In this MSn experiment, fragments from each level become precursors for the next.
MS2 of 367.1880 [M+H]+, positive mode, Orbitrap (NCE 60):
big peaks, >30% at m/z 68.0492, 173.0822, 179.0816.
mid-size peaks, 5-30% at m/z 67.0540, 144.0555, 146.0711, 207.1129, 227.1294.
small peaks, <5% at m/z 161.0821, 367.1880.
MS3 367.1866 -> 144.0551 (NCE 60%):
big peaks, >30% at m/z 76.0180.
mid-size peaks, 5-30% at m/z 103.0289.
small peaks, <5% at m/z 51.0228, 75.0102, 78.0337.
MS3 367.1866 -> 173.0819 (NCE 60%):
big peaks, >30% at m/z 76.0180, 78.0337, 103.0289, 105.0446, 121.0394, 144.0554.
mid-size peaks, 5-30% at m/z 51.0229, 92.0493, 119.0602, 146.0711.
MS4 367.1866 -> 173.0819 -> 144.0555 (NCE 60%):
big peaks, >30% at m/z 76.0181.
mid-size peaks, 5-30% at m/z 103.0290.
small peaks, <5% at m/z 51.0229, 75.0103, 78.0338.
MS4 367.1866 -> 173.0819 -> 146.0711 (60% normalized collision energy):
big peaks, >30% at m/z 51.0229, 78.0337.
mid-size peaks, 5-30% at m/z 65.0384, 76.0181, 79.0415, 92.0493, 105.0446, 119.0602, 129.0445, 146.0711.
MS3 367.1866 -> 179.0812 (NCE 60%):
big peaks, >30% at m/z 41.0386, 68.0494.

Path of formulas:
C19H23N6O2+ -(C11H17N3O2)-> C8H6N3+
C19H23N6O2+ -(C10H14N2O2)-> C9H9N4+ -(CH3N)-> C8H6N3+
C19H23N6O2+ -(C10H14N2O2)-> C9H9N4+ -(CHN)-> C8H8N3+
C19H23N6O2+ -(C10H12N4)-> C9H11N2O2+
FORMULA	C19H22N6O2
SMILES	Cc1nc(N2CCC(N3CC(=O)N(C4CC4)C3=O)CC2)c2ccncc2n1
